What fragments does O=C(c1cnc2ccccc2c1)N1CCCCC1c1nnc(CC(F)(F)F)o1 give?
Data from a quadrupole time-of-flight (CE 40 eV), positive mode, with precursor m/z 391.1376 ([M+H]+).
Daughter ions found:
156.045 / 100% = C10H6NO+, 128.050 / 20% = C9H6N+, 158.061 / 4%, 239.118 / 2% = C15H15N2O+
Collision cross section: 193.6
